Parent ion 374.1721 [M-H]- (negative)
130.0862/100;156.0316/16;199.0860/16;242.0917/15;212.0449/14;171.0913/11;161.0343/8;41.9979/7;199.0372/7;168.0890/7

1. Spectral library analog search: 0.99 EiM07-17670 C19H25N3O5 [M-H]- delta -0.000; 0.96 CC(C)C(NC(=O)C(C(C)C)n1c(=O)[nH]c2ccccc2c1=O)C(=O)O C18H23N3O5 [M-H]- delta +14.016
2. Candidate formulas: C19H25N3O5 (-0.1 ppm), C10H27FN7O5P (-0.4 ppm), C14H28F3N3O3S (-2.6 ppm), C22H24F3NO (-4.3 ppm); 34 CHNOPSFCl formulas within 5 ppm
3. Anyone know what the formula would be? C19H25N3O5
4. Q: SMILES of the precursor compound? c1(=O)c2ccccc2[nH]c(=O)n1C(C(=O)NC(C(=O)O)C(C)CC)C(C)C
5. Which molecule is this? EiM07-17671
6. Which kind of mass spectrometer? Orbitrap ID-X
7. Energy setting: 60% (normalized)
